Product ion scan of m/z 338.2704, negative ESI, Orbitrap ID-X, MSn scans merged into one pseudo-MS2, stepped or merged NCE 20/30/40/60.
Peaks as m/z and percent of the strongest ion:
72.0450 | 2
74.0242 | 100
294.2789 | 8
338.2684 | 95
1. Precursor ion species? [M-H]-
2. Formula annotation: C20H37NO3
3. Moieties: carboxylic acid; amide; long alkyl chain
4. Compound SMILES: CCCCCCCCC=CCCCCCCCC(=O)NCC(=O)O
5. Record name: N-oleoylglycine
